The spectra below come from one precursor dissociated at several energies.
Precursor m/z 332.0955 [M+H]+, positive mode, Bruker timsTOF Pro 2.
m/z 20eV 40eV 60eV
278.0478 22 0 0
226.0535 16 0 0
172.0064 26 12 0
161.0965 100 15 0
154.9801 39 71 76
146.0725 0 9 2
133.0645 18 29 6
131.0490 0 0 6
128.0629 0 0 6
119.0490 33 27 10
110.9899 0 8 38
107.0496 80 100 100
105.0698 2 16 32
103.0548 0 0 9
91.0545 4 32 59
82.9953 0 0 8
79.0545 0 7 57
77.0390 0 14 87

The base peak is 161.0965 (C11H13O+) when the collision energy is low and 107.0496 (C7H7O+) when it is high.
Identify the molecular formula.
C17H17NO4S
Can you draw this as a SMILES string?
O=C(O)c1ccc(C(=O)NCc2ccccc2OC2CCC2)s1
What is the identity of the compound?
5-{[(2-cyclobutoxyphenyl)methyl]carbamoyl}thiophene-2-carboxylic acid
